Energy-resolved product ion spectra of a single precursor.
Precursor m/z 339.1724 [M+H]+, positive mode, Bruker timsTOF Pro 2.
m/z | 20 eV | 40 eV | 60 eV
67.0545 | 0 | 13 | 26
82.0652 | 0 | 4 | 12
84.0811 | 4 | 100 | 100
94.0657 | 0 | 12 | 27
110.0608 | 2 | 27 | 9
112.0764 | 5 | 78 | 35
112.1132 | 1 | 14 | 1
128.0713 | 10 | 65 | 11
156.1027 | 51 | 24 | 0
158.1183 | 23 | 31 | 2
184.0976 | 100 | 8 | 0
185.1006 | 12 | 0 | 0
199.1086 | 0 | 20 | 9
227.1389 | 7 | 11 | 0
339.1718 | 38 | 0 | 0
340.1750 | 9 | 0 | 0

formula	C17H23FN2O4
smiles	CCOC(=O)C1CCN(C(=O)NCCOc2ccc(F)cc2)CC1
